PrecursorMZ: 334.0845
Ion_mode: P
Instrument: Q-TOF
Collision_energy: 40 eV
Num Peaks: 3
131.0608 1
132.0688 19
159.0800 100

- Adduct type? [M+H]+
- Elemental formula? C13H14F3N3O2S
- Elucidated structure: O=S(=O)(CCCC(F)(F)F)Nc1cccc(-n2ccnc2)c1
